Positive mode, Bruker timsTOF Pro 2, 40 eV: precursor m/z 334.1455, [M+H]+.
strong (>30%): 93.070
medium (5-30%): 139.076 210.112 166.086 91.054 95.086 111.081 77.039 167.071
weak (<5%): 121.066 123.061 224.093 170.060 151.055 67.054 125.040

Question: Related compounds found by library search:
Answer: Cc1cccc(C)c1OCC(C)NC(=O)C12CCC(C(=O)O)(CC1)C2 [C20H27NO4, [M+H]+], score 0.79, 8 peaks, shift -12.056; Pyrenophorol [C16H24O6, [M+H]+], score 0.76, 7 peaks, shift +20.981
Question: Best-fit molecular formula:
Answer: C18H20FNO4
Question: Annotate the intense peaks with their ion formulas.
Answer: 210.112 C11H16NO3+; 166.086 C9H12NO2+; 139.076 C8H11O2+; 93.070 C7H9+; 91.054 C7H7+
Question: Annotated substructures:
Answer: carboxylic acid; amide; benzene ring; aryl fluoride
Question: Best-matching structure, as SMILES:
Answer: O=C(O)C12CCC(C(=O)N3CCOc4cccc(F)c4C3)(CC1)C2
